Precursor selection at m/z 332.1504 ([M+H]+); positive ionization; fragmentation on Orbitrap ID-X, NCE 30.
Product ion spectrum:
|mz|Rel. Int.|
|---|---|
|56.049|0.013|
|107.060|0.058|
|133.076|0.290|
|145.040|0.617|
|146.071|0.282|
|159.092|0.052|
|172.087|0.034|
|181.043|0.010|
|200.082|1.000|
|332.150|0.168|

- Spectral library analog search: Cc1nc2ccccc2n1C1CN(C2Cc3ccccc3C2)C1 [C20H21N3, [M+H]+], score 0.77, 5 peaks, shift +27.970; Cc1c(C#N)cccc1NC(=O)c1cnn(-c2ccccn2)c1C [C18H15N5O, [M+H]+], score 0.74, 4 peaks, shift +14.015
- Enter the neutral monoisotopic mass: 331.1433
- Molecular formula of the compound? C19H17N5O
- Give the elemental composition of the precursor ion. C19H18N5O+
- Structure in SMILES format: Cc1nc2ccccc2n1C1CN(c2cc(=O)n3ccccc3n2)C1
